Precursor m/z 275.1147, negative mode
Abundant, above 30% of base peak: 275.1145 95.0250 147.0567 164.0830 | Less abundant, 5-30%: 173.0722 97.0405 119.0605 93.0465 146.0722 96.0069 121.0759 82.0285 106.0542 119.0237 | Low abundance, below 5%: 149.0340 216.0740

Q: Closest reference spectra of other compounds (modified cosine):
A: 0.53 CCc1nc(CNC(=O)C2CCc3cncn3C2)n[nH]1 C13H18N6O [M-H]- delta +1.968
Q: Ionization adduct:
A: [M-H]-
Q: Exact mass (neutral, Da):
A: 276.1222
Q: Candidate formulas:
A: C13H16N4O3 (-1.0 ppm), C8H17ClN8O (+2.1 ppm), C11H13FN8 (-9.9 ppm); 18 CHNOPSFCl formulas within 10 ppm
Q: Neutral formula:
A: C13H16N4O3
Q: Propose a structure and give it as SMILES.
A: C#CCCC1(CCC(=O)NCc2cc(OC)no2)N=N1
Q: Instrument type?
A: Bruker timsTOF Pro 2
Q: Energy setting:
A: stepped 20/40/60 eV
Q: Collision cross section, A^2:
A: 162.3
